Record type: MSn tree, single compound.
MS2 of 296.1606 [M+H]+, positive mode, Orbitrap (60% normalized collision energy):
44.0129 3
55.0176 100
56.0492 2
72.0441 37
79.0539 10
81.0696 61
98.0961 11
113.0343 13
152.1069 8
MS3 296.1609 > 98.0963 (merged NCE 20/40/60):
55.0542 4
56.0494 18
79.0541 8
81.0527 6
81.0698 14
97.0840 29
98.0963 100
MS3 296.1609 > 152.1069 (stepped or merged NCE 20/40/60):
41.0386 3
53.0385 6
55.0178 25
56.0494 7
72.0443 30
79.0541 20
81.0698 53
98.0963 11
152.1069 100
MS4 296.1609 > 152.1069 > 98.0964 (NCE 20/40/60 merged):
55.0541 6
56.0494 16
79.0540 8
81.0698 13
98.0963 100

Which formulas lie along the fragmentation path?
C14H22N3O4+ -(C8H10N2O4)-> C6H12N+
C14H22N3O4+ -(C5H8N2O3)-> C9H14NO+ -(C3H2O)-> C6H12N+
Formula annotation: C14H21N3O4
Structure, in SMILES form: COC1CCCC(NC(=O)CCn2cc[nH]c(=O)c2=O)C1
